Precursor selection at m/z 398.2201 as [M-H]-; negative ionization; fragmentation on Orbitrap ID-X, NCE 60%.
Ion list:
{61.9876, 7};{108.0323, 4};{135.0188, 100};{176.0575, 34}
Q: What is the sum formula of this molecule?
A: C21H29N5O3
Q: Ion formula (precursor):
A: C21H28N5O3-
Q: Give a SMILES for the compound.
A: Cc1nn(C)c(C)c1CCCN(C)C(=O)COc1ccc(NC(=O)C2CC2)cn1
Q: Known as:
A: N-[6-({METHYL[3-(1,3,5-TRIMETHYL-1H-PYRAZOL-4-YL)PROPYL]CARBAMOYL}METHOXY)PYRIDIN-3-YL]CYCLOPROPANECARBOXAMIDE
